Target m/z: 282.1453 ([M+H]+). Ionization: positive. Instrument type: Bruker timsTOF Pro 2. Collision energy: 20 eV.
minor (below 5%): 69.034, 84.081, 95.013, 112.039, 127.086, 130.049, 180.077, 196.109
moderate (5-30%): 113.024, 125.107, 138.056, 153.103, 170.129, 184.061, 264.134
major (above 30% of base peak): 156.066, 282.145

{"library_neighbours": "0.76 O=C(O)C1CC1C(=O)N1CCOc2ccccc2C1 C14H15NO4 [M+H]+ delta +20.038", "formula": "C13H19N3O4", "fragments": "264.134 C13H18N3O3+; 156.066 C7H10NO3+; 153.103 C8H13N2O+", "smiles": "C(C)(NC(=O)C1(C(=O)O)CC1)c1nc(C(C)(C)C)no1"}
